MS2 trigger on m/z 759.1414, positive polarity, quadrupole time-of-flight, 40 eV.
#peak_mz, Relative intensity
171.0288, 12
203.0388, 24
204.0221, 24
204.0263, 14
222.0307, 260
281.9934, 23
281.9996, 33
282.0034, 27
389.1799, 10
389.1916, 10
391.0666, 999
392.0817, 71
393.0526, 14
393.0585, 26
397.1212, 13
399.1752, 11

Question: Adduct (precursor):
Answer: [2M+Na]+
Question: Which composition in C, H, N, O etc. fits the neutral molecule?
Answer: C15H14F2N4O3S
Question: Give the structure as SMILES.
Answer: O=C(CSc1nncn1C1CC1)NC(=O)c1ccc(OC(F)F)cc1
Question: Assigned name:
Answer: N-{2-[(4-cyclopropyl-4H-1,2,4-triazol-3-yl)sulfanyl]acetyl}-4-(difluoromethoxy)benzamide
